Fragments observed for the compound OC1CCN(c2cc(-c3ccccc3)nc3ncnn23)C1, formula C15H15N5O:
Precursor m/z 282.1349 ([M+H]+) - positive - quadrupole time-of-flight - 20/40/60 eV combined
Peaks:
'282.136' '1000' "C15H16N5O+",
'171.067' '168' "C9H7N4+",
'128.050' '113',
'155.061' '87',
'224.094' '75' "C12H10N5+",
'197.083' '71' "C11H9N4+",
'254.104' '63' "C13H12N5O+",
'264.125' '51' "C15H14N5+",
'170.070' '45',
'104.050' '39',
'103.042' '35',
'196.078' '34',
'195.067' '34' "C11H7N4+",
'212.091' '33',
'180.081' '29',
'115.055' '28',
'184.086' '23',
'222.103' '22',
'181.086' '22'
